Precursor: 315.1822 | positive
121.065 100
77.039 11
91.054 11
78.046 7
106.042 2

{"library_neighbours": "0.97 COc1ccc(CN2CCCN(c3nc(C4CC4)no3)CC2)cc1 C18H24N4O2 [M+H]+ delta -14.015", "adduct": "[M+H]+", "neutral_mass": "314.1743", "formula": "C17H22N4O2", "fragments": "121.065 C8H9O+, 91.054 C7H7+, 78.046 C6H6+, 77.039 C6H5+", "name": "1-(1-{1-[(4-methoxyphenyl)methyl]-1H-pyrazole-4-carbonyl}pyrrolidin-3-yl)methanamine", "smiles": "O=C(c1cnn(Cc2ccc(OC)cc2)c1)N1CCC(CN)C1", "instrument": "Bruker timsTOF Pro 2", "collision_energy": "60 eV", "ccs": "182.9"}
